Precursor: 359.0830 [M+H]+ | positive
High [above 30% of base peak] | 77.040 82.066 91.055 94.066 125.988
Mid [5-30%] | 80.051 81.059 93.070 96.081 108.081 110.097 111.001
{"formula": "C15H19ClN2O4S", "diagnostic_ions": "77.040 = phenyl", "smiles": "COc1ccc(Cl)c(S(=O)(=O)NC2CCC(=O)NC2C2CC2)c1", "instrument": "Bruker timsTOF Pro 2", "collision_energy": "60 eV", "ccs": "181.5"}
